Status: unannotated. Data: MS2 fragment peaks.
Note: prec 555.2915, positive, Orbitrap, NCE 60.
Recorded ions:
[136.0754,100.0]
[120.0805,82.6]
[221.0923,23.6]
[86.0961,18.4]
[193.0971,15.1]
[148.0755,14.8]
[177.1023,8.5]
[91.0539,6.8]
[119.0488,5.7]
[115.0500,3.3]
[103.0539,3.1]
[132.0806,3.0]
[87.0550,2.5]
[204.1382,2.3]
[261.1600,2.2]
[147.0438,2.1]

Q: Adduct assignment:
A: [M+H]+
Q: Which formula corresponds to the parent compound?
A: C28H38N6O6
Q: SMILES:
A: CC(C)CC(NC(=O)C(Cc1ccccc1)NC(=O)CNC(=O)CNC(=O)C(N)Cc1ccc(O)cc1)C(N)=O
Q: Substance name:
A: Leu-Enkephalin amide
